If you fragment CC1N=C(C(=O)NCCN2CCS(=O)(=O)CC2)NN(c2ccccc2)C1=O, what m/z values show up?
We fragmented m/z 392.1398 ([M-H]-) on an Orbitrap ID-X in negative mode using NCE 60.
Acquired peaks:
mz,intensity
41.014,5
67.030,31
92.050,100
95.024,9
117.045,5
146.060,2
188.083,2
